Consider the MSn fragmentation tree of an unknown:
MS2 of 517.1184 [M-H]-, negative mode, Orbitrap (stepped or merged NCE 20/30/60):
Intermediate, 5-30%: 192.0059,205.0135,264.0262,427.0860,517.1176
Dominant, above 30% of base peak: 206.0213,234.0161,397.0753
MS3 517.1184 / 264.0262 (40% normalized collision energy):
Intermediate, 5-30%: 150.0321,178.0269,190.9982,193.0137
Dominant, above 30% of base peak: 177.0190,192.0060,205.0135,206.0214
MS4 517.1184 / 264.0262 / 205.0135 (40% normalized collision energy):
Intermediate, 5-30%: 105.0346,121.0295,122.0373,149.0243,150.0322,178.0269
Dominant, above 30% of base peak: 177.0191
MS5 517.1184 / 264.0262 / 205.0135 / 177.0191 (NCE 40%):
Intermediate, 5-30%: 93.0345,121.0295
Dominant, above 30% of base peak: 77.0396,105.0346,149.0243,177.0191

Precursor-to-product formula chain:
C21H25O15-, minus C9H17O8 gives C12H8O7-, minus C2H3O2 gives C10H5O5-, minus CO gives C9H5O4-
FORMULA: C21H26O15
SMILES: O=c1ccc2c(O)c(C3OC(CO)C(O)C(O)C3O)c(O)c(OC3OC(CO)C(O)C(O)C3O)c2o1
